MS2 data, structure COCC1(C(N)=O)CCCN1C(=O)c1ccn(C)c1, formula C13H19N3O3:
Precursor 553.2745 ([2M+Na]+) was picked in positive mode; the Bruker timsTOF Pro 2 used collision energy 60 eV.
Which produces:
162.1067/6
226.0969/8
270.1207/42
288.1320/100
